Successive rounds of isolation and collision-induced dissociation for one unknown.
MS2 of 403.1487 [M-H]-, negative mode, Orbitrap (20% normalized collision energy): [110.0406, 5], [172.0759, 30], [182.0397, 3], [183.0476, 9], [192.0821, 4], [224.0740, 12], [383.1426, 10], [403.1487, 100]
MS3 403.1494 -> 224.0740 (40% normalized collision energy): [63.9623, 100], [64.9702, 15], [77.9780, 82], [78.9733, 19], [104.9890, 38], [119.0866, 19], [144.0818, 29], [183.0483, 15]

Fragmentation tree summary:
C21H24FN2O3S- -(C10H10FNO)-> C11H14NO2S-
1. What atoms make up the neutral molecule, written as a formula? C21H25FN2O3S
2. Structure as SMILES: Cc1cc(C)c(S(=O)(=O)N2CCCC(C(=O)Nc3ccccc3F)C2)c(C)c1
